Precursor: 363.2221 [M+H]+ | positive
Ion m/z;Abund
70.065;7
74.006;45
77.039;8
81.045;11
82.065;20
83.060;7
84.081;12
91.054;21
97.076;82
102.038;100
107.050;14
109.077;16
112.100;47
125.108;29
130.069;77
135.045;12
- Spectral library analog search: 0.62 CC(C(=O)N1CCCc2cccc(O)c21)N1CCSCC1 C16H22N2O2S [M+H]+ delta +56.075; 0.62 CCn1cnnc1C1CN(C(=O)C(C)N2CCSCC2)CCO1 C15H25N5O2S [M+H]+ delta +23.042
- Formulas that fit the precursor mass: C16H31FN4O2S (-1.0 ppm), C20H36Cl2O (+1.4 ppm), C19H30N4OS (+2.2 ppm), C17H35N2O2PS (-2.4 ppm), C9H28F2N10OS (+3.3 ppm); 33 CHNOPSFCl formulas within 10 ppm
- What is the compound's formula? C19H30N4OS
- Assign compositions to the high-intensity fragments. 130.069 C6H12NS+, 112.100 C6H12N2+, 102.038 C4H8NS+, 97.076 C5H9N2+, 74.006 C2H4NS+
- List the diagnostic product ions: 91.054 = benzyl/tropylium; 77.039 = phenyl
- Substructures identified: amide, tertiary amine, thioether, benzene ring, piperazine
- Please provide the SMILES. O=C(CN1CCN(CCN2CCSCC2)CC1)NCc1ccccc1
- Instrument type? Bruker timsTOF Pro 2
- Collision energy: 60 eV
- CCS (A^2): 189.1
